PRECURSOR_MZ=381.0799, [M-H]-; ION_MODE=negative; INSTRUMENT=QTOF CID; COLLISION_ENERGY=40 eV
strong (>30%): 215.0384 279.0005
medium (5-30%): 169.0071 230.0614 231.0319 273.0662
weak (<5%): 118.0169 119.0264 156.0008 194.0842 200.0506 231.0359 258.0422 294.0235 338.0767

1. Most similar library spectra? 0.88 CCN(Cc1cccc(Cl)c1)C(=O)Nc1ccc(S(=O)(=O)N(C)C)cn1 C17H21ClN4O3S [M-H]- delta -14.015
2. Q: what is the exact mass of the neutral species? 382.0866
3. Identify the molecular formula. C16H19ClN4O3S
4. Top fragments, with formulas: 169.0071 C6H5N2O2S-
5. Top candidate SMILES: CN(Cc1cccc(Cl)c1)C(=O)Nc1ccc(S(=O)(=O)N(C)C)cn1
